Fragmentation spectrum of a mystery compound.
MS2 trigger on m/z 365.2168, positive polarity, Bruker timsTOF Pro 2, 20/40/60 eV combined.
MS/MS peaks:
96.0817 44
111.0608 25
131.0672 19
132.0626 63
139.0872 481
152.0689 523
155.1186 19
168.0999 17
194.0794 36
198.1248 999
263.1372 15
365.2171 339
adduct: [M+H]+
formula: C16H27F3N4O2
groups: amide, tertiary amine, urea, piperidine, pyrrolidine, trifluoromethyl
name: 2,2-dimethyl-N-{1-[(methylcarbamoyl)methyl]piperidin-4-yl}-3-(trifluoromethyl)pyrrolidine-1-carboxamide
smiles: CNC(=O)CN1CCC(NC(=O)N2CCC(C(F)(F)F)C2(C)C)CC1
